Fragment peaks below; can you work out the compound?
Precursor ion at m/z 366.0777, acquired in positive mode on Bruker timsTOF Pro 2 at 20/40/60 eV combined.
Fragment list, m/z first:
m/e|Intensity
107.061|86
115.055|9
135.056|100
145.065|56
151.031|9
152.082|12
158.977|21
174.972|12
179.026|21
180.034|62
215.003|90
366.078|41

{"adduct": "[M+H]+", "formula": "C17H17Cl2N3O2", "smiles": "Clc1ccc2c(c1Cl)OCCCC2NC(=O)CCc1ccncn1"}
